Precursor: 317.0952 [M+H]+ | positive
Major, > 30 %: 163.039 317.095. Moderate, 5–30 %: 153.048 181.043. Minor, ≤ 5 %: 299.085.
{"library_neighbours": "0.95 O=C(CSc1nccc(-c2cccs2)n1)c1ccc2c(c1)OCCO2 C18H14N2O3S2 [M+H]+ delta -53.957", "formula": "C16H16N2O3S", "smiles": "Cc1cc(C)nc(SCC(=O)c2ccc3c(c2)OCCO3)n1", "name": "1-(2,3-dihydro-1,4-benzodioxin-6-yl)-2-[(4,6-dimethyl-2-pyrimidinyl)sulfanyl]ethanone", "instrument": "Orbitrap ID-X", "collision_energy": "20% (normalized)"}
